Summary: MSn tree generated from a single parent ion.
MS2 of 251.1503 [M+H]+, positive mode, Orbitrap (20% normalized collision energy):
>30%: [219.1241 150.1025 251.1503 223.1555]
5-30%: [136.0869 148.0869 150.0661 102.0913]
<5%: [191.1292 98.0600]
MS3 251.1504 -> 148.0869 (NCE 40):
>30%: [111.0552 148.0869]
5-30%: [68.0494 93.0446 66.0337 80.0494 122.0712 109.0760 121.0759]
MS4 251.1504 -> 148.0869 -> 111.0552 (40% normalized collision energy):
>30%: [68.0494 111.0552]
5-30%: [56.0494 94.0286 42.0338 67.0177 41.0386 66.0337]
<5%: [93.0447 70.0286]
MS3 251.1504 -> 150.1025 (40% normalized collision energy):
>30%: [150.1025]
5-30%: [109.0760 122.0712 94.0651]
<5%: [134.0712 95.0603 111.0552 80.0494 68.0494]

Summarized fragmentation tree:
C12H19N4O2+ -(C4H9NO2)-> C8H10N3+
C12H19N4O2+ -(C4H7NO2)-> C8H12N3+
{"formula": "C12H18N4O2", "smiles": "COCCN1CCN(c2nccc(C)n2)CC1=O"}
